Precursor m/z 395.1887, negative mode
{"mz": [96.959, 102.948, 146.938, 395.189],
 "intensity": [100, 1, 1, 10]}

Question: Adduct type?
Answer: [M-H]-
Question: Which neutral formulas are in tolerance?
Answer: C22H25FN4O2 (-0.4 ppm), C23H29N2O2P (-1.7 ppm), C21H32O5S (-2.7 ppm), C25H32S2 (+3.6 ppm), C15H30F2N6S2 (+4.6 ppm); 38 CHNOPSFCl formulas within 5 ppm
Question: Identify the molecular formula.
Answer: C21H32O5S
Question: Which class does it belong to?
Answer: Lipids and lipid-like molecules > Steroids and steroid derivatives > Sulfated steroids
Question: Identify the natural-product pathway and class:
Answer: Terpenoids; Steroids; Pregnane steroids
Question: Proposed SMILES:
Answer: CC(=O)C1CCC2C3CC=C4CC(OS(=O)(=O)O)CCC4(C)C3CCC12C
Question: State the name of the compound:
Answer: pregnenolone sulfate
Question: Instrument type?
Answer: Orbitrap ID-X
Question: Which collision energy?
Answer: 45% (normalized)
